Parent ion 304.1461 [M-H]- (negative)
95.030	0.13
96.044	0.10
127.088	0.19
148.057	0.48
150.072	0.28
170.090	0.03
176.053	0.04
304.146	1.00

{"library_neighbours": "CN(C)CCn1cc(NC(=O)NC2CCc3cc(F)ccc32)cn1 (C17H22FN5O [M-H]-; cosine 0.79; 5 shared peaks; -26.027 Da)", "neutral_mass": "305.1540", "formula": "C16H20FN3O2", "groups": "lactam, urea, benzene ring, aryl fluoride", "smiles": "CN1CC(NC(=O)NC2CCc3ccc(F)cc32)CCC1=O", "instrument": "Bruker timsTOF Pro 2", "collision_energy": "20/40/60 eV combined", "ccs": "177.9"}
